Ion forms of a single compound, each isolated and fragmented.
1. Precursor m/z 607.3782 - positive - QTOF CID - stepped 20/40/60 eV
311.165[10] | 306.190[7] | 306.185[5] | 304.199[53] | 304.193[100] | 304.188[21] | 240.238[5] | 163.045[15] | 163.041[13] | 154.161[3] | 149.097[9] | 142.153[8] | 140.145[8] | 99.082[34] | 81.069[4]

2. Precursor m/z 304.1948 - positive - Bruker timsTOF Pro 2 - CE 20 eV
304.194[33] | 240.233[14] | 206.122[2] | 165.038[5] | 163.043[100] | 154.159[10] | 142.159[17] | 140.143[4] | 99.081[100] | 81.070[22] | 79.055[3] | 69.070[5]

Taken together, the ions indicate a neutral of 303.1855 from 607.3782 as [2M+H]+, 303.1875 from 304.1948 as [M+H]+.
- Suggest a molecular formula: C15H29NO3S
- Note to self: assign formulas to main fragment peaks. from the [M+H]+ precursor, 163.043 C6H11O3S+; 142.159 C9H20N+; 99.081 C6H11O+; 81.070 C6H9+; 69.070 C5H9+
- Compound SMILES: CCC(CC)C1CCN(S(=O)(=O)CC2CCOCC2)C1
- Molecule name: 1-[(oxan-4-yl)methanesulfonyl]-3-(pentan-3-yl)pyrrolidine
